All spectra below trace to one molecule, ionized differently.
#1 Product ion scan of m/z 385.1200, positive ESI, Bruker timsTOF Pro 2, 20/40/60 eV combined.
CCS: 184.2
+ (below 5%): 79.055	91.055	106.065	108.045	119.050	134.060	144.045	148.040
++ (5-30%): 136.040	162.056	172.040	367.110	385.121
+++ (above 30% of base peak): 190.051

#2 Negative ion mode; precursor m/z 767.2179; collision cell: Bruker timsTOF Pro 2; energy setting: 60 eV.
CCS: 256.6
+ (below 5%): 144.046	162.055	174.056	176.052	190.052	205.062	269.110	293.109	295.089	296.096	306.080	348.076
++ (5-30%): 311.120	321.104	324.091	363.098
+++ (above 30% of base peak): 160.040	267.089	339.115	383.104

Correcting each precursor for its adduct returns 384.1127 from 385.1200 as [M+H]+; 384.1126 from 767.2179 as [2M-H]-.
Q: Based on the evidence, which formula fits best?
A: C20H17FN2O5
Q: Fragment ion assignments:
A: from the [2M-H]- precursor, 383.104 C20H16FN2O5-, 339.115 C19H16FN2O3-, 321.104 C19H14FN2O2-, 311.120 C18H16FN2O2-, 160.040 C9H6NO2-
Q: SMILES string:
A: CC1Oc2c(cccc2C(=O)N2CCc3c(F)ccc(C(=O)O)c3C2)NC1=O
